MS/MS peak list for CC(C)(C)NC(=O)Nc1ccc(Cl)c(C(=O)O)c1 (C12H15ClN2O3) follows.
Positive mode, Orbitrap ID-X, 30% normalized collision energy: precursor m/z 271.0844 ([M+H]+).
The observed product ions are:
Peak m/z,Relative intensity
57.070,0.05
179.985,0.26
197.011,1.00
215.022,0.08
